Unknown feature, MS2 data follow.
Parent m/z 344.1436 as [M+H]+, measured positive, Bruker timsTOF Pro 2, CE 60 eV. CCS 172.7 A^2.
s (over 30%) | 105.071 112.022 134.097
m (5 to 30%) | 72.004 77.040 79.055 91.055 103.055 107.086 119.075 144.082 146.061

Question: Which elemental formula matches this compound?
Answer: C18H21N3O2S
Question: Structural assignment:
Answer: Cc1csc(CNC(=O)C2CC(=O)N(c3cccc(C)c3C)C2)n1
